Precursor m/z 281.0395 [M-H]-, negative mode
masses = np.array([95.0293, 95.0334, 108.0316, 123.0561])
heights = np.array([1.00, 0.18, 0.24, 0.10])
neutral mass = 282.0474
candidate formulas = C10H13F2O5P (-0.3 ppm), C10H13F3N2S2 (-1.6 ppm), C12H11FN2O3S (-2.4 ppm), C13H12FO4P (+3.7 ppm); 52 CHNOPSFCl formulas within 10 ppm
formula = C12H11FN2O3S
smiles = Cn1cccc(NS(=O)(=O)c2ccc(F)cc2)c1=O
instrument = Bruker timsTOF Pro 2
collision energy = 60 eV
ccs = 160.2
